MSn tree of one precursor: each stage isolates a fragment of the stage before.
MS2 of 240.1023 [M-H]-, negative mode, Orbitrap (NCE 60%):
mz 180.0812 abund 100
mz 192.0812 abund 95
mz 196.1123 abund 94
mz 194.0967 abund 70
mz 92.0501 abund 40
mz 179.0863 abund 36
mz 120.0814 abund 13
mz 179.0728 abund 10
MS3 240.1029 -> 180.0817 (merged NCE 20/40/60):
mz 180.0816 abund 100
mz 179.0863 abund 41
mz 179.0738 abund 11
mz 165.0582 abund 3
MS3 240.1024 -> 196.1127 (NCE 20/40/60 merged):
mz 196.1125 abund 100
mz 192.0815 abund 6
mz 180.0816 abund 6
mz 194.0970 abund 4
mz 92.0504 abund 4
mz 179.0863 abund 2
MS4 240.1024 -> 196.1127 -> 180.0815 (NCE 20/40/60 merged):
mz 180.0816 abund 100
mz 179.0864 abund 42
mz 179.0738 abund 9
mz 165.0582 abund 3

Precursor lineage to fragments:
C15H14NO2- -(C2H4O2)-> C13H10N-
C15H14NO2- -(CO2)-> C14H14N- -(CH4)-> C13H10N-
Question: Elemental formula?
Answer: C15H15NO2
Question: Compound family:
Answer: Benzoic acids and derivatives
Question: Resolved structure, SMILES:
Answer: Cc1cccc(Nc2ccccc2C(=O)O)c1C
Question: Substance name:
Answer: mefenamic acid
